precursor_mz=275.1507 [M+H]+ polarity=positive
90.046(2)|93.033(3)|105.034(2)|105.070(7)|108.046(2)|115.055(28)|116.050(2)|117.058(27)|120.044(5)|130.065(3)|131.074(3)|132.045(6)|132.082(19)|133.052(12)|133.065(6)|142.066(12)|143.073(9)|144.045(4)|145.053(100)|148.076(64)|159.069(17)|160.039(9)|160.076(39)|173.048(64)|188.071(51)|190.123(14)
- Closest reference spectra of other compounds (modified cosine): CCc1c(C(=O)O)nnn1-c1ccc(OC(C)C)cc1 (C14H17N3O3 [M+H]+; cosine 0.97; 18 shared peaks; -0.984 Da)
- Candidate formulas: C14H18N4O2 (+1.6 ppm), C11H19FN4O3 (-2.5 ppm), C13H22O6 (+6.5 ppm); 12 CHNOPSFCl formulas within 10 ppm
- Which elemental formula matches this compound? C14H18N4O2
- What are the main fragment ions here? 173.048 C8H5N4O+, 159.069 C8H7N4+, 133.065 C9H9O+, 115.055 C9H7+, 105.070 C8H9+, 93.033 C6H5O+
- Proposed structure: C(C)c1c(C(N)=O)nnn1-c1ccc(OC(C)C)cc1
- MS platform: Bruker timsTOF Pro 2
- Which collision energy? 40 eV
- Collision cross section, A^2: 168.0
